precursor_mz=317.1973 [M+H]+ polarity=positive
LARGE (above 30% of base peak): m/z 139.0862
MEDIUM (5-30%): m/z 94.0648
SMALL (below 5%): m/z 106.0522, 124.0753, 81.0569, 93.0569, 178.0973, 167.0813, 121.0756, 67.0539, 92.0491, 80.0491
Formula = C17H24N4O2
Smiles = CN(C)c1ccnc(C(=O)N2CCC(N3CCCC3=O)CC2)c1
Instrument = Orbitrap ID-X
Collision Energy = 60% (normalized)
